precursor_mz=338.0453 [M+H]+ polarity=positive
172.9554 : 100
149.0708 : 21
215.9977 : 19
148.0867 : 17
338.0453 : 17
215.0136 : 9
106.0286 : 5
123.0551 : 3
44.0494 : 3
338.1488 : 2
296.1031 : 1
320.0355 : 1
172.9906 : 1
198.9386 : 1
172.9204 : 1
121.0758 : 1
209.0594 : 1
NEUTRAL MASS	337.0385
CANDIDATE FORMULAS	C12H9FN5O4P (+1.2 ppm), C15H13Cl2N3O2 (-1.4 ppm), C7H12F4N5O2PS (-1.5 ppm); 49 CHNOPSFCl formulas within 5 ppm
FORMULA	C15H13Cl2N3O2
PRECURSOR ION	C15H14Cl2N3O2+
FRAGMENTS	215.9977 C9H8Cl2NO+, 215.0136 C9H9Cl2N2+, 172.9554 C7H3Cl2O+, 149.0708 C8H9N2O+, 148.0867 C8H10N3+, 106.0286 C6H4NO+
SMILES	O=C(NCCNC(=O)c1ccc(Cl)c(Cl)c1)c1ccncc1
NAME	N-{2-[(3,4-dichlorobenzoyl)amino]ethyl}isonicotinamide
INSTRUMENT	Orbitrap ID-X
COLLISION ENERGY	30% (normalized)
